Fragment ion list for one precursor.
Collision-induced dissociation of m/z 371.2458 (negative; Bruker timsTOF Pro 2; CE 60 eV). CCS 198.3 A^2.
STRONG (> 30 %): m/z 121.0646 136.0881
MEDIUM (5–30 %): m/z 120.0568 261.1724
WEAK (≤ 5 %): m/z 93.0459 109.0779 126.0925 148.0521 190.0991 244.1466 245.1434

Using [M-H]-, the arithmetic 371.2458 + 1.0073 gives 372.2531 Da for M.
10 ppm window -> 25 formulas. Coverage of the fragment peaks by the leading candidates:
C14H32N10S -0.4 ppm, 100%
C21H32N4O2 +1.5 ppm, 100%
C19H37N2O3P -3.0 ppm, 100%
C20H37ClN2O2 -3.4 ppm, 100%
C16H33ClN8 +3.8 ppm, 100%
C21H32N4O2 or C14H32N10S? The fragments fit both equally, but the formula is C21H32N4O2 (+1.5 ppm, RDBE 8).
Which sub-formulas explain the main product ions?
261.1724 C14H21N4O-, loss of C7H10O
136.0881 C7H10N3-, loss of C14H21NO2
121.0646 C8H9O-, loss of C13H22N4O
120.0568 C6H6N3-, loss of C15H25NO2
109.0779 C6H9N2-, loss of C15H22N2O2
Substructure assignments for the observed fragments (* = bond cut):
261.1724 *NC1CCC(C(=O)Nc2cnc(C(C)C)nc2)CC1
136.0881 *Nc1cnc(C(C)C)nc1
The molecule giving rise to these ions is CC(C)c1ncc(NC(=O)C2CCC(NC(=O)CC3CCCC3)CC2)cn1 (C21H32N4O2).
